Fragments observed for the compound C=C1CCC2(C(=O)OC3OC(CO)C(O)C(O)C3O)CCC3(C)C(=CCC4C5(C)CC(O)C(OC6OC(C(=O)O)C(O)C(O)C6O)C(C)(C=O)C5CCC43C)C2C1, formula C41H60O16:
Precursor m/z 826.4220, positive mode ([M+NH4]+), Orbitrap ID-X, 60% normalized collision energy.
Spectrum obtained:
105.0697: 1000 C8H9+
119.0854: 843 C9H11+
131.0853: 890 C10H11+
145.1009: 534 C11H13+
159.1166: 695 C12H15+
171.1171: 497 C13H15+
173.1327: 830 C13H17+
187.1480: 489 C14H19+
